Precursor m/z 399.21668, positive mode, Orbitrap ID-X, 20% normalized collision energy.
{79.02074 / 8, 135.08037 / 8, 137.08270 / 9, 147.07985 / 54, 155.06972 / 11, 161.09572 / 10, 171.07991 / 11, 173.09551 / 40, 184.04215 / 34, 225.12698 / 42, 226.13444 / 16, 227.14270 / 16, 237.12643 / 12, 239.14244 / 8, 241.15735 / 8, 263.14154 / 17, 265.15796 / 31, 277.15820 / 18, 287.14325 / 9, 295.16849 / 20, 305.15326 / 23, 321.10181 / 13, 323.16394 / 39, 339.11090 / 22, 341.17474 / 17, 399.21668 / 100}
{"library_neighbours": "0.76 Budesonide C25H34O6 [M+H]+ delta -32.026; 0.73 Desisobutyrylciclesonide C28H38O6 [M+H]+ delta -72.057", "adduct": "[M+H-H2O]+", "formula": "C24H32O6", "precursor_ion": "C24H31O5+", "fragments": "323.16394 C21H23O3+; 305.15326 C21H21O2+; 295.16849 C20H23O2+; 277.15820 C20H21O+; 265.15796 C19H21O+; 225.12698 C16H17O+; 173.09551 C12H13O+; 147.07985 C10H11O+", "class": "Steroids and steroid derivatives / Hydroxysteroids", "groups": "ketone, alcohol, steroid-type tetracycle", "smiles": "CC1(C)OC2CC3C4CCC5=CC(=O)C=CC5(C)C4C(O)CC3(C)C2(C(=O)CO)O1", "name": "Desonide"}
